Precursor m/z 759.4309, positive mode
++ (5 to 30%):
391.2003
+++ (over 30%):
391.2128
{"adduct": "[2M+Na]+", "formula": "C21H28N4O2", "precursor_ion": "C42H56N8NaO4+", "instrument": "Bruker timsTOF Pro 2", "collision_energy": "40 eV", "ccs": "283.8"}
